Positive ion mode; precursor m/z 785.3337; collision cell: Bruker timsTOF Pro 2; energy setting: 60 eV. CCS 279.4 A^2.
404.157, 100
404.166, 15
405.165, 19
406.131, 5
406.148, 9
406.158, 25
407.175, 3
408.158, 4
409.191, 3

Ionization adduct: [2M+Na]+
Identify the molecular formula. C20H28ClNO4
